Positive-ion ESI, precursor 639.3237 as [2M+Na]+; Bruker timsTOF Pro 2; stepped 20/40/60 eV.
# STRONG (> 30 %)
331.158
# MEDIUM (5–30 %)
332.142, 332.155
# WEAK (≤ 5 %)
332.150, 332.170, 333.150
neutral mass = 308.1671
formula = C15H24N4OS
precursor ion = C30H48N8NaO2S2+
